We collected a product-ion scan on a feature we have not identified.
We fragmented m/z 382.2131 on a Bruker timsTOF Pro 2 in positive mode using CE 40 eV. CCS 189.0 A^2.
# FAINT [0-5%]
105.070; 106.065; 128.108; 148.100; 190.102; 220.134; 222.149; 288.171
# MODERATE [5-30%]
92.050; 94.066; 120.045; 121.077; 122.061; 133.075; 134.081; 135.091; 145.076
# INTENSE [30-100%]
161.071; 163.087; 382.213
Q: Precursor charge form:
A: [M+H]+
Q: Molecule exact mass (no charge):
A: 381.2052
Q: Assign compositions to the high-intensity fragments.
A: 163.087 C9H11N2O+, 161.071 C9H9N2O+, 145.076 C9H9N2+, 135.091 C8H11N2+, 133.075 C8H9N2+, 122.061 C7H8NO+, 121.077 C7H9N2+, 92.050 C6H6N+
Q: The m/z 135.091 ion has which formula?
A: C8H11N2+
Q: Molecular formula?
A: C22H27N3O3
Q: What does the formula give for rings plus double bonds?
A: 11
Q: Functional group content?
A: amide; benzene ring; morpholine; pyrimidine
Q: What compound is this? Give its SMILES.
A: C1N(C(=O)c2cnc(C)nc2C2CC2)CC(COc2ccccc2)OC1(C)C
